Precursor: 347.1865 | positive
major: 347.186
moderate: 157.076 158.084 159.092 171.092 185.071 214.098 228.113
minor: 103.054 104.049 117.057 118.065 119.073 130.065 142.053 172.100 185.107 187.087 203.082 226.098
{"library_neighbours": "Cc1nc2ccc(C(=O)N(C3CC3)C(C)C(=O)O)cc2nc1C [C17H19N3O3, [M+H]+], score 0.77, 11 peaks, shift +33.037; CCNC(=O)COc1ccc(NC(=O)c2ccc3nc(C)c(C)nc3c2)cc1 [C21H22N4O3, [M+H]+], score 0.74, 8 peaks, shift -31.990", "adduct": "[M+H]+", "candidate_formulas": "C13H23F5N4O (+0.1 ppm), C21H22N4O (-0.4 ppm), C13H24ClFN8 (-1.2 ppm), C9H25F2N8O2P (-4.0 ppm); 23 CHNOPSFCl formulas within 5 ppm", "formula": "C21H22N4O", "fragments": "185.071 C11H9N2O+, 158.084 C10H10N2+, 157.076 C10H9N2+", "smiles": "c1cccc(N2CCN(C(=O)c3cc(-c4ccncc4)cn3C)CC2)c1", "instrument": "Orbitrap ID-X, MSn scans merged into one pseudo-MS2", "collision_energy": "stepped or merged NCE 20/40/60/75"}
